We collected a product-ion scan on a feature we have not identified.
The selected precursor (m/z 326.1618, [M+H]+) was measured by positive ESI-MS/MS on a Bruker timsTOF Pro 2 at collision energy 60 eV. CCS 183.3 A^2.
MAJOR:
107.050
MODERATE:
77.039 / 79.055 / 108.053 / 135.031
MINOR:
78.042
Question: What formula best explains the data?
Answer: C17H19N5O2
Question: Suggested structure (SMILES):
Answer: c1cc(OC2CCCC2)ccc1CNc1nc(=O)c2cn[nH]c2[nH]1
